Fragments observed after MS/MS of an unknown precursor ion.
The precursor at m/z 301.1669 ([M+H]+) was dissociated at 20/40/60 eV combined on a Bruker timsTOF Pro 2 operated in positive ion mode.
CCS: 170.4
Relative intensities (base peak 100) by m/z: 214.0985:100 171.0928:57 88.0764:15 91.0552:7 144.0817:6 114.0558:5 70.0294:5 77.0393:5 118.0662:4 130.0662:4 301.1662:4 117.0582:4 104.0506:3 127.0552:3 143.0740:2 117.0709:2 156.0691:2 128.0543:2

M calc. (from [M+H]+): 301.1669 - 1.0073 = 300.1596 Da
With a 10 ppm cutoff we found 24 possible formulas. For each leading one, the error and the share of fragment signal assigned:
C13H21FN4O3 -0.5 ppm, 23%
C16H20N4O2 +3.3 ppm, 99%
C8H24N6O4S +5.5 ppm, 77%
C11H20F4N4O +7.7 ppm, 54%
C9H17FN10O +8.5 ppm, 97%
Under C16H20N4O2, m/z 114.0558 reads as C5H8NO2+; under C9H17FN10O it has no valid formula.
Formula C16H20N4O2 matches the most product ion signal (+3.3 ppm, 9 rings plus double bonds).
Which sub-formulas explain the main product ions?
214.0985 C12H12N3O+, loss of morpholine (C4H9NO)
171.0928 C11H11N2+, loss of C5H10N2O2
114.0558 C5H8NO2+, loss of C11H13N3
88.0764 C4H10NO+, loss of C12H11N3O
77.0393 C6H5+, loss of C10H16N4O2; phenyl
70.0294 C3H4NO+, loss of C13H17N3O
Structure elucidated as O=C(NCCc1ccn(-c2ccccc2)n1)N1CCOCC1; its formula is C16H20N4O2.
